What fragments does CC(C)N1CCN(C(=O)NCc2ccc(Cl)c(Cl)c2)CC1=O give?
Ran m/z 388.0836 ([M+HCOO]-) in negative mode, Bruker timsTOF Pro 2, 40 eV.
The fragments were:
M/Z;Relative;ion
70.030;23;C3H4NO-
141.103;100;C7H13N2O-
144.960;12;C6H3Cl2-
171.969;8;
171.973;20;C7H4Cl2N-
199.966;8;C8H4Cl2NO-
199.973;4;
